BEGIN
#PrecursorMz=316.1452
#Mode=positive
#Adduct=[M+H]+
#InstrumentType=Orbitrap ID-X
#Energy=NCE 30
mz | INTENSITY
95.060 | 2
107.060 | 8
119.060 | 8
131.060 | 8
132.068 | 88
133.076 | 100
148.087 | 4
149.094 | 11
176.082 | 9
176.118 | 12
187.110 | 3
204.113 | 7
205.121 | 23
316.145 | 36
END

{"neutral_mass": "315.1383", "precursor_ion": "C17H19FN3O2+", "fragments": "205.121 C11H15N3O+; 133.076 C8H9N2+; 132.068 C8H8N2+", "formula": "C17H18FN3O2", "rdbe": "10", "groups": "amide, aniline nitrogen, benzene ring, pyridine, aryl fluoride", "smiles": "c1(N2CC(NC(=O)C(C)Oc3ccccc3F)C2)ccccn1"}
